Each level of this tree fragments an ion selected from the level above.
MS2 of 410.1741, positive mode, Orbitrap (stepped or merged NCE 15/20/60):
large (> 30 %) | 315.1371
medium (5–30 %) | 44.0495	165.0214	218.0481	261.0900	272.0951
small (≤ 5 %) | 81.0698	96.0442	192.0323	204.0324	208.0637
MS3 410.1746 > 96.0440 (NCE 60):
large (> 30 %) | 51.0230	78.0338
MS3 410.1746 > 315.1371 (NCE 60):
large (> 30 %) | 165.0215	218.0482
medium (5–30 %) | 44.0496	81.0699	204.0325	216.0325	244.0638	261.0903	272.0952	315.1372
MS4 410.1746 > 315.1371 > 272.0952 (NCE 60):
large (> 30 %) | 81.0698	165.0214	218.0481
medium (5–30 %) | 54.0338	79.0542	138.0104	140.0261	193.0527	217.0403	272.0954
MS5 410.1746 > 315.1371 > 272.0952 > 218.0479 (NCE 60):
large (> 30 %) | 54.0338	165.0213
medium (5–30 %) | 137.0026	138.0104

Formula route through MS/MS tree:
C22H25ClN5O+ -(C17H19ClN4)-> C5H6NO+
C22H25ClN5O+ -(C5H5NO)-> C17H20ClN4+ -(C2H5N)-> C15H15ClN3+ -(C4H6)-> C11H9ClN3+
adduct: [M+H]+
formula: C22H24ClN5O
smiles: n12c(nnc1C1CCC(Oc3ccccn3)CC1)CN(C)Cc1cc(Cl)ccc1-2
name: Balovaptan
